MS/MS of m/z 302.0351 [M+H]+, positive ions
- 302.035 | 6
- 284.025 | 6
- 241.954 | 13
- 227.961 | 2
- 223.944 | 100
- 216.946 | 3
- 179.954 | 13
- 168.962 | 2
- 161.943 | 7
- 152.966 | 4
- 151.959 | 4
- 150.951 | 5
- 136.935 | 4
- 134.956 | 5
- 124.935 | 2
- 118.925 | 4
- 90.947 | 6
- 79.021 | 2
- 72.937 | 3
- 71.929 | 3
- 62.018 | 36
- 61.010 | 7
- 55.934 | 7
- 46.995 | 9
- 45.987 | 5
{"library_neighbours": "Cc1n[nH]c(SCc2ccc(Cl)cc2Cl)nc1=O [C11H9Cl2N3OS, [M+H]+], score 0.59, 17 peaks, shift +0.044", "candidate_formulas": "C7H10F2N3O6P (+1.0 ppm), C9H14ClFNO5P (-1.3 ppm), C13H13Cl2NO3 (+1.9 ppm), C8H6F2N7O2P (-3.5 ppm); 31 CHNOPSFCl formulas within 5 ppm", "formula": "C13H13Cl2NO3", "fragments": "284.025 C13H12Cl2NO2+; 223.944 C10H2Cl2O2+", "groups": "carboxylic acid, amide, benzene ring, piperidine, aryl chloride", "smiles": "O=C(O)c1cc(Cl)c(Cl)cc1C(=O)N1CCCCC1", "instrument": "Orbitrap ID-X", "collision_energy": "NCE 15/20/60 merged"}
